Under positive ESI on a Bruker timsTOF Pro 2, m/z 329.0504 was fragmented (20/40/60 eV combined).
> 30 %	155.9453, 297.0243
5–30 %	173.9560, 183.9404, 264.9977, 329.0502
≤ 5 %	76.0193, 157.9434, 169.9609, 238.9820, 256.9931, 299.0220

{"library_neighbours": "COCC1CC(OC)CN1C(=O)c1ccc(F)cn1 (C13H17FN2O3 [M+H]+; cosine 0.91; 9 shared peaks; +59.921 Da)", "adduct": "[M+H]+", "formula": "C13H17BrN2O3", "precursor_ion": "C13H18BrN2O3+", "smiles": "COCC1CC(OC)CN1C(=O)c1ncccc1Br"}
